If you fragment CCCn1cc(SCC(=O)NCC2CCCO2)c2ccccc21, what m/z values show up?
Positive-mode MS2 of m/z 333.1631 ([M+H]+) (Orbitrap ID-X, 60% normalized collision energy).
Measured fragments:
43.018	6	C2H3O+
56.049	3	C3H6N+
57.070	7	C4H9+
67.054	12	C5H7+
84.081	5	C5H10N+
85.065	37	C5H9O+
102.091	25	C5H12NO+
130.065	3	C9H8N+
148.021	79	C8H6NS+
157.089	3	C11H11N+
162.037	37	C9H8NS+
190.069	100	C11H12NS+
